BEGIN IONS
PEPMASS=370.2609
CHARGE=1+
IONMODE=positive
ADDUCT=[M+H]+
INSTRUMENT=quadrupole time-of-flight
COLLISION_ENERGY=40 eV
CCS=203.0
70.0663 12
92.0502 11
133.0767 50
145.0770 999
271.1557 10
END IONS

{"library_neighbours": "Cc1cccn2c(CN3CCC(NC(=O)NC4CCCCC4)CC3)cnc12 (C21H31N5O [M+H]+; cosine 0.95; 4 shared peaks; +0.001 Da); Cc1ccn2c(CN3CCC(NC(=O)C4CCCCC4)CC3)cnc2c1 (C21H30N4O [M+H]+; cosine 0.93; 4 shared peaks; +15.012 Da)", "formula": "C21H31N5O", "fragments": "145.0770 C9H9N2+; 133.0767 C8H9N2+", "smiles": "C1(NC(=O)NC2CCCCC2)CCN(Cc2cnc3cc(C)ccn23)CC1"}
